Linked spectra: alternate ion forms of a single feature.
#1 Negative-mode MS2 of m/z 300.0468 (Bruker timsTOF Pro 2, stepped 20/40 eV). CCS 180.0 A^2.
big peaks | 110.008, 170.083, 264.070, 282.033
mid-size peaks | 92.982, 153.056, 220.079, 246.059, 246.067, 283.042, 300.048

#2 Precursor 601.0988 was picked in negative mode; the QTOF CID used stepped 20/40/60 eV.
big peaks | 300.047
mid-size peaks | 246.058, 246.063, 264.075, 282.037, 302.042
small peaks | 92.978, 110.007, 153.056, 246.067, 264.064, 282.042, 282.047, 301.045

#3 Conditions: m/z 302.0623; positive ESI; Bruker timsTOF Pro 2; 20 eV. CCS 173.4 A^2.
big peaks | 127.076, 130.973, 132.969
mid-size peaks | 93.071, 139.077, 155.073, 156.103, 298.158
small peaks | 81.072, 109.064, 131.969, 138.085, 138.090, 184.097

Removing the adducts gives 301.0541 from 300.0468 as [M-H]-; 301.0530 from 601.0988 as [2M-H]-; 301.0550 from 302.0623 as [M+H]+.
Molecular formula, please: C13H16ClNO3S
Main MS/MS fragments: from the [M-H]- precursor, 283.042 C13H14ClNO2S-, 264.070 C13H14NO3S-, 170.083 C8H12NO3-, 153.056 C8H9O3-, 110.008 C5H4NS-
Annotated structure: O=C(O)C1CCC(C(=O)NCc2ccc(Cl)s2)CC1
